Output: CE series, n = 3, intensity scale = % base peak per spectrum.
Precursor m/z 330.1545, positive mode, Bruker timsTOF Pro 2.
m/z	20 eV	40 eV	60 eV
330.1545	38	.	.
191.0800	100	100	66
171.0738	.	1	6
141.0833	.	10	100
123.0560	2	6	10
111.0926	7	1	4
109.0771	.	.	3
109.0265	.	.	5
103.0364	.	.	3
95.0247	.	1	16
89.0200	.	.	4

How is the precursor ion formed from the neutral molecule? [M+H]+. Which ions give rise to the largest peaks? 191.0800 C8H10F3N2+, 123.0560 C6H7N2O+, 95.0247 C4H3N2O+. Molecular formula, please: C14H18F3N5O. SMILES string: FC(F)(F)C(NC(=O)c1ccn(CC)n1)c1c(C)nn(C)c1C.
